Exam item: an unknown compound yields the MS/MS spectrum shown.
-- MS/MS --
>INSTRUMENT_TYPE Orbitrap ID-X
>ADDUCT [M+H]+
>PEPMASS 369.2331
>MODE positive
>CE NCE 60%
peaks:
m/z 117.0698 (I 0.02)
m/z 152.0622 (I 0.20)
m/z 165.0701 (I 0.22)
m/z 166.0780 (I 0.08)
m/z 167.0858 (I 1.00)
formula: C26H28N2
name: cinnarizine
smiles: C(=Cc1ccccc1)CN1CCN(C(c2ccccc2)c2ccccc2)CC1
